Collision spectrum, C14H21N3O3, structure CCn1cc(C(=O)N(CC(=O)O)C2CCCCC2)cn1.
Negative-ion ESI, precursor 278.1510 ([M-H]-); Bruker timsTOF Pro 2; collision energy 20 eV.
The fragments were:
234.1613  100 C13H20N3O-
207.1499  94
278.1511  94 C14H20N3O3-
206.1301  30 C11H16N3O-
152.0823  8 C7H10N3O-
260.1400  4 C14H18N3O2-
125.0722  4 C6H9N2O-
179.1189  3
177.0539  2
Collision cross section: 172.3
